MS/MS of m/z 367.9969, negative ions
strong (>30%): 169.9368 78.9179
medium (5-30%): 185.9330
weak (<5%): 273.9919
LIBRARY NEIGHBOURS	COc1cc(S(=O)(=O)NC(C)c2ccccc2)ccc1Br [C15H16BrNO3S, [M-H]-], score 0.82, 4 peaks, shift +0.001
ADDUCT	[M-H]-
FORMULA	C15H16BrNO3S
FRAGMENTS	169.9368 C6H3BrO-, 78.9179 Br-
RDBE	8
SMILES	CCc1ccccc1NS(=O)(=O)c1ccc(Br)c(OC)c1
INSTRUMENT	Bruker timsTOF Pro 2
COLLISION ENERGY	60 eV
CCS	175.2
